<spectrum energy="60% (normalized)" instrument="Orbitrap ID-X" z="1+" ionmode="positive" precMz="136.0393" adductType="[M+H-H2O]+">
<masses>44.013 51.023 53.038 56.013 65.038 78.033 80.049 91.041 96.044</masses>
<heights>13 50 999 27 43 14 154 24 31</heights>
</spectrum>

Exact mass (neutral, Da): 153.0426. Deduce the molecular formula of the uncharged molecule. C7H7NO3. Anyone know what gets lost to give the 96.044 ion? C2O. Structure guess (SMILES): O=C(O)c1c(C)cc[nH]c1=O.
